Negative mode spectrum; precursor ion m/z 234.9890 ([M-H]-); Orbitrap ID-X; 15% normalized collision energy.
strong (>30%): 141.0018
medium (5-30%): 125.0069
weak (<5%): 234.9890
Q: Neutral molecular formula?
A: C8H6F2O4S
Q: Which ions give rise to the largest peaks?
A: 141.0018 C6H5O2S-, 125.0069 C6H5OS-
Q: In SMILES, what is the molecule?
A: O=C(O)c1ccccc1S(=O)(=O)C(F)F
